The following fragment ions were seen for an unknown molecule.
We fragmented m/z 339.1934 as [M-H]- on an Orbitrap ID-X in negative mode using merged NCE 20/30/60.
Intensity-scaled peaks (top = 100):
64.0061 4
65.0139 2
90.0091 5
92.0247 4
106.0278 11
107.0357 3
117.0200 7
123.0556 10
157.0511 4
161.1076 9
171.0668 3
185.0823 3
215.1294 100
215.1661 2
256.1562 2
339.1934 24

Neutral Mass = 340.2012
Precursor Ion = C18H23N6O-
Formula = C18H24N6O
Rdbe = 10
Smiles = N(C(=O)C(CCC)CCC)c1c(C#N)cnn1-c1nc(C)cc(C)n1
